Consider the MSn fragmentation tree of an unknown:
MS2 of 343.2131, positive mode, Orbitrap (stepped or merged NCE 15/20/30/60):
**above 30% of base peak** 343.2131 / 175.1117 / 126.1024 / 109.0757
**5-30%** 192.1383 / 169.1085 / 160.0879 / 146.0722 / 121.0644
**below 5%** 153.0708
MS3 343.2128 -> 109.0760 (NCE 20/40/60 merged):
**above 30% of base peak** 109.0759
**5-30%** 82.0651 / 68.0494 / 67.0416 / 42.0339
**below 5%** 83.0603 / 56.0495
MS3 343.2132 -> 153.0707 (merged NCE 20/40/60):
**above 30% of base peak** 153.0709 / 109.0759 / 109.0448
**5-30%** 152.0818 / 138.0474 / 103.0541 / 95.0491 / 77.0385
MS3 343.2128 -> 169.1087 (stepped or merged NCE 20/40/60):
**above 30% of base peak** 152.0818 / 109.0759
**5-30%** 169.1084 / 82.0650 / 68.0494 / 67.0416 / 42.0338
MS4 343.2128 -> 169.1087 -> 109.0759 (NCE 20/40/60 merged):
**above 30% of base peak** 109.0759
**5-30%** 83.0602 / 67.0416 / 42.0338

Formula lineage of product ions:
C19H27N4O2+ -(C13H18N2O2)-> C6H9N2+
C19H27N4O2+ -(C12H14O)-> C7H13N4O+ -(CH4N2O)-> C6H9N2+
- Precursor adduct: [M+H]+
- Composition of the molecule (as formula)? C19H26N4O2
- What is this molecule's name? 1-{1-methoxy-6,7,8,9-tetrahydro-5H-benzo[7]annulen-6-yl}-3-[2-(1-methyl-1H-pyrazol-4-yl)ethyl]urea
- Any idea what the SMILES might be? COc1cccc2c1CCCC(NC(=O)NCCc1cnn(C)c1)C2
